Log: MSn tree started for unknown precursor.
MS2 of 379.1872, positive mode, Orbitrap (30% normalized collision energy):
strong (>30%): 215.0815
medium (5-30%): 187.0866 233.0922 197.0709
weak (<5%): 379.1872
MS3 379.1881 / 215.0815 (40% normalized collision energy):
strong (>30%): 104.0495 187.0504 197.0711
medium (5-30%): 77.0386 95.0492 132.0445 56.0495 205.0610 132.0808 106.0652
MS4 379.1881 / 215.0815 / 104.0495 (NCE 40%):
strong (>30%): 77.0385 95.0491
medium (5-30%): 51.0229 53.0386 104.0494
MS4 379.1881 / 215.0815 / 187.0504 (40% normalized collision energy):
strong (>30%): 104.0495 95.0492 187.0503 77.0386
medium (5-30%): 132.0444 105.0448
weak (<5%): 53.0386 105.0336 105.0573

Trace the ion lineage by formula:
C20H23N6O2+, minus C8H12N4 gives C12H11N2O2+, minus C2H4 gives C10H7N2O2+
1. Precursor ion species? [M+H]+
2. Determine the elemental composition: C20H22N6O2
3. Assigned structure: CCOc1cn(-c2ccccc2)nc1C(=O)N1CCN(c2ncccn2)CC1
